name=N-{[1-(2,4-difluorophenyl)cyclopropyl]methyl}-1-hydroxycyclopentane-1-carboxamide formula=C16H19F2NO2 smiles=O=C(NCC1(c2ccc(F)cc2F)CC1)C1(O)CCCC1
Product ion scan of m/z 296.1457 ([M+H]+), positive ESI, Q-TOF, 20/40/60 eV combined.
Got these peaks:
LOW ABUNDANCE [≤ 5 %]:
165.0514 [C10H7F2+]
LESS ABUNDANT [5–30 %]:
67.0543 [C5H7+],95.0493 [C6H7O+],119.0293 [C8H4F+],139.0359 [C8H5F2+],152.0411,210.0732 [C11H10F2NO+],278.1355 [C16H18F2NO+],296.1463 [C16H20F2NO2+]
ABUNDANT [> 30 %]:
127.0358 [C7H5F2+],167.0674 [C10H9F2+],184.0940 [C10H12F2N+]
Collision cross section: 165.9
